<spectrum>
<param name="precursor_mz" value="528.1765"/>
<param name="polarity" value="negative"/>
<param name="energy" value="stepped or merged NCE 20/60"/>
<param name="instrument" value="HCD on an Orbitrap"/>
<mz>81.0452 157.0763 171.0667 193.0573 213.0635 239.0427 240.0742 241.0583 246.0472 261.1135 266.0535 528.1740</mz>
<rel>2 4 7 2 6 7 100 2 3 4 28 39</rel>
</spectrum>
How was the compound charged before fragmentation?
[M-H]-
Possible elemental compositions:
C28H22F3N7O (0.0 ppm), C30H25F6NO (-0.5 ppm), C15H32N9O8PS (+1.1 ppm), C17H24F5N9O5 (+3.3 ppm), C16H32ClF4N7O4S (-4.4 ppm); 210 CHNOPSFCl formulas within 5 ppm
Best-fit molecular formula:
C28H22F3N7O
Ion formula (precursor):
C28H21F3N7O-
Key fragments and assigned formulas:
261.1135 C16H13N4-; 240.0742 C11H9F3N3-; 213.0635 C10H8F3N2-
RDBE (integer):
20
What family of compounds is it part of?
Benzene and substituted derivatives / Anilides
Structure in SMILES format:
Cc1cn(-c2cc(NC(=O)c3ccc(C)c(Nc4nccc(-c5cccnc5)n4)c3)cc(C(F)(F)F)c2)cn1
Exam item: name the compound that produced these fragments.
Nilotinib
